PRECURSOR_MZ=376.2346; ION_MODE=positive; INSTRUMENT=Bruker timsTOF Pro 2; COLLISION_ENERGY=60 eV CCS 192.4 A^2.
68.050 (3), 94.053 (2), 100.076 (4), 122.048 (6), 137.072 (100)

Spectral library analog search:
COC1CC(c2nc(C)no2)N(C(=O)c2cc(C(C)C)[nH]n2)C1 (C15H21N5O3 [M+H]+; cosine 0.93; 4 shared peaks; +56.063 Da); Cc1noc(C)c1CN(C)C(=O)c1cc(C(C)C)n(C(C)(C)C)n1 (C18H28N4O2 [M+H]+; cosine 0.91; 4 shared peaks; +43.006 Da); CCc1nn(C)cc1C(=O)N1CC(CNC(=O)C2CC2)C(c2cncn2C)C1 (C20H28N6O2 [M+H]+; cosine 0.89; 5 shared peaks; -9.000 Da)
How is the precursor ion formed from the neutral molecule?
[M+H]+
Formula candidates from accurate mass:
C19H29N5O3 (+0.8 ppm), C19H34FNO3S (+7.9 ppm), C16H33N5O3S (-8.2 ppm), C11H30FN7O6 (+8.4 ppm); 27 CHNOPSFCl formulas within 10 ppm
Q: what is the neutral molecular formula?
C19H29N5O3
What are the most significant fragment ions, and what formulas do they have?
137.072 C7H9N2O+; 100.076 C5H10NO+
Structure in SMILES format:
COC1CC(c2nnc(C)o2)N(C(=O)c2cc(C(C)C)n(C(C)(C)C)n2)C1
